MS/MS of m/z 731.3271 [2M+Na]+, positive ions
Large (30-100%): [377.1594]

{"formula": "C19H22N4O3", "fragments": "377.1594 C19H22N4NaO3+", "instrument": "Bruker timsTOF Pro 2", "collision_energy": "20 eV", "ccs": "261.8"}
